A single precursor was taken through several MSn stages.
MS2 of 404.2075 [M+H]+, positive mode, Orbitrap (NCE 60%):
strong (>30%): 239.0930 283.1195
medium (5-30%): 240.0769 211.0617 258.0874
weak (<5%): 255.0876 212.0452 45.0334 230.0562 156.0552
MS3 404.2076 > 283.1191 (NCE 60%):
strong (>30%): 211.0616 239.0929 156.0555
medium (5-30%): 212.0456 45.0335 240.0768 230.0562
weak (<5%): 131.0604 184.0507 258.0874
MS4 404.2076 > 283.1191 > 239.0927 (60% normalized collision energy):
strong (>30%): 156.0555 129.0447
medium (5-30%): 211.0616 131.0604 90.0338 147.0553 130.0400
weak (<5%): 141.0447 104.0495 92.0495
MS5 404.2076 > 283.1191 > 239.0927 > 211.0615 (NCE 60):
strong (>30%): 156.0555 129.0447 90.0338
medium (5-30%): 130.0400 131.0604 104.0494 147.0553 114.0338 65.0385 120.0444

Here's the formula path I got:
C23H26N5O2+ -(C8H11N)-> C15H15N4O2+ -(C2H4O)-> C13H11N4O+ -(C2H4)-> C11H7N4O+
formula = C23H25N5O2
smiles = CCN(CCNC(=O)c1cc2c(=O)n(CC)c3ccccc3n2n1)c1ccccc1
name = 5-ETHYL-N-{2-[ETHYL(PHENYL)AMINO]ETHYL}-4-OXO-4H,5H-PYRAZOLO[1,5-A]QUINOXALINE-2-CARBOXAMIDE
